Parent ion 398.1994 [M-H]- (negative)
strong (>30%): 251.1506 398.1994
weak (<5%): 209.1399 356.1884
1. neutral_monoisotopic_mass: 399.2071
2. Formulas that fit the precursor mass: C13H30FN7O4S (+0.7 ppm), C21H26FN5O2 (-0.9 ppm), C15H34ClN5O3S (-1.0 ppm), C12H28F2N9O2P (-1.2 ppm), C22H30N3O2P (-2.2 ppm); 31 CHNOPSFCl formulas within 5 ppm
3. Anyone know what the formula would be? C21H26FN5O2
4. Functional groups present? amide; benzene ring; indole; pyrazole; aryl fluoride
5. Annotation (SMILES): CC(=O)NC(Cc1c[nH]c2cc(F)ccc12)C(=O)Nc1cc(CC(C)(C)C)[nH]n1
6. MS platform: Orbitrap ID-X
7. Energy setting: 20% (normalized)
